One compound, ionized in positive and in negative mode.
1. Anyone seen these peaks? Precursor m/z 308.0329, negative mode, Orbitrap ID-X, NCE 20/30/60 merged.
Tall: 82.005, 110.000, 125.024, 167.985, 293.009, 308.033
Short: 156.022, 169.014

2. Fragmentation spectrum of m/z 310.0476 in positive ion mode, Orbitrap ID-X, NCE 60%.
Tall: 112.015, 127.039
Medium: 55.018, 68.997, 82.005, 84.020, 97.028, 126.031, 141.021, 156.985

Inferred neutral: 309.0402 from 308.0329 as [M-H]-, 309.0403 from 310.0476 as [M+H]+
Identify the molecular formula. C14H12ClNO5
Key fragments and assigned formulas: from the [M+H]+ precursor, 127.039 C6H7O3+, 97.028 C5H5O2+, 84.020 C4H4O2+
Give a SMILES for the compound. COc1ccc(NC(=O)c2cc(=O)c(OC)co2)cc1Cl
